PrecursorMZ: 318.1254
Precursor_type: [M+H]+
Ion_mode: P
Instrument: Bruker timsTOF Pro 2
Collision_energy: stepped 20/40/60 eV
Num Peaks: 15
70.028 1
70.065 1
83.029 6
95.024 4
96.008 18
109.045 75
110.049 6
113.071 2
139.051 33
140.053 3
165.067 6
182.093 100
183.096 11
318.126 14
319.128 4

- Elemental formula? C16H16FN3O3
- Substance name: 2-(2-fluorophenyl)-1-[4-(1,2-oxazole-3-carbonyl)piperazin-1-yl]ethan-1-one
- Structure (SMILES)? O=C(Cc1ccccc1F)N1CCN(C(=O)c2ccon2)CC1
